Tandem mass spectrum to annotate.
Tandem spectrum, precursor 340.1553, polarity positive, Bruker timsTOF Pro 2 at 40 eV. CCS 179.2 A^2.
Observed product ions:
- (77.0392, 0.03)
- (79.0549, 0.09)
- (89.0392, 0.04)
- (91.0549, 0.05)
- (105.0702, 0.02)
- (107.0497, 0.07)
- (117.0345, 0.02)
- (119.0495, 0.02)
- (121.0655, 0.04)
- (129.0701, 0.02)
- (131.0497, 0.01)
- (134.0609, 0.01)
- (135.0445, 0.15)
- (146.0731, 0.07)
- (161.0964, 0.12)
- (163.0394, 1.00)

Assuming [M+H]+, subtracting the adduct gives 340.1553 - 1.0073 = 339.1480 Da for the neutral.
Tolerance 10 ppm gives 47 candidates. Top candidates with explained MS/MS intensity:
C17H22FNO5 -0.5 ppm, 100%
C13H21N7O2S +0.8 ppm, 100%
C20H21NO4 +2.8 ppm, 100%
C15H22ClN5O2 +5.4 ppm, 100%
C14H22N5O3P +5.9 ppm, 100%
Rather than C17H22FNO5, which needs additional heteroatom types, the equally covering C20H21NO4 is selected (+2.8 ppm, RDBE 11).
The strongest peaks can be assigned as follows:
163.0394 C9H7O3+, loss of C11H15NO
161.0964 C11H13O+, loss of C9H9NO3
146.0731 C10H10O+, loss of C10H12NO3
135.0445 C8H7O2+, loss of C12H15NO2
121.0655 C8H9O+, loss of C12H13NO3
107.0497 C7H7O+, loss of C13H15NO3
91.0549 C7H7+, loss of C13H15NO4; benzyl/tropylium
89.0392 C7H5+, loss of C13H17NO4
79.0549 C6H7+, loss of C14H15NO4
Substructure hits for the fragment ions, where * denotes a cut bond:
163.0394 *C(=O)c1cccc(CC(=O)O)c1
161.0964 *CCCC(*)c1cccc(OC)c1
146.0731 *CCC(*)c1cccc(OC)c1
135.0445 *c1cccc(CC(=O)O)c1
The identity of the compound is COc1cccc(C2CCCN2C(=O)c2cccc(CC(=O)O)c2)c1, formula C20H21NO4.
